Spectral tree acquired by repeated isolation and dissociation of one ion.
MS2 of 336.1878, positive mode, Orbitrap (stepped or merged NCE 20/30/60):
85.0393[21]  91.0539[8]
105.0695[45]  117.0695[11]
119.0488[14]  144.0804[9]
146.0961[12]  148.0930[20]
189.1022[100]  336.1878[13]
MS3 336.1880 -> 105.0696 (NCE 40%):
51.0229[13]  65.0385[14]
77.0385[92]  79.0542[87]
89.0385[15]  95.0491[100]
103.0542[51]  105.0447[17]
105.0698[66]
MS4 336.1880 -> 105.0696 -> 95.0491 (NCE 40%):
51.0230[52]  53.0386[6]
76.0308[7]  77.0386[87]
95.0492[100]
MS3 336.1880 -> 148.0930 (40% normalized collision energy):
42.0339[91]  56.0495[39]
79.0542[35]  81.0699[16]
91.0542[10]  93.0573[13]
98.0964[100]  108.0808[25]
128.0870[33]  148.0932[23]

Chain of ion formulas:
C18H24F2N3O+ -(C10H15F2N3O)-> C8H9+
C18H24F2N3O+ -(C11H12N2O)-> C7H12F2N+
Give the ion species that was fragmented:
[M+H]+
What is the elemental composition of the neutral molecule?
C18H23F2N3O
Suggested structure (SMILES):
O=C(NCC1Cc2ccccc2CN1)N1CCC2(CC1)CC2(F)F
